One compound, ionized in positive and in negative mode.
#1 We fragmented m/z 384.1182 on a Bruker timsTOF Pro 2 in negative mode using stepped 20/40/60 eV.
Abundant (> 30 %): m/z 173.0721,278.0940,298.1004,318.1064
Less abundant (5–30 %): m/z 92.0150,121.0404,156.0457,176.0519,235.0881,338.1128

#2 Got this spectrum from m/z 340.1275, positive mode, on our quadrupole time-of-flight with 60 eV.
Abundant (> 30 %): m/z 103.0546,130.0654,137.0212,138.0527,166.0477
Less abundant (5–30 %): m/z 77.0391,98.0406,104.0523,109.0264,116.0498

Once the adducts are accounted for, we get 339.1200 from 384.1182 as [M+HCOO]-, 339.1202 from 340.1275 as [M+H]+.
1. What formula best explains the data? C16H16F3N3O2
2. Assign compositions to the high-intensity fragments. from the [M+H]+ precursor, 166.0477 C6H7F3NO+, 138.0527 C5H7F3N+, 137.0212 C5H4F3O+, 130.0654 C9H8N+, 103.0546 C8H7+
3. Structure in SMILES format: N#Cc1ccc(CCC(=O)N2CC(C(N)=O)C(C(F)(F)F)C2)cc1
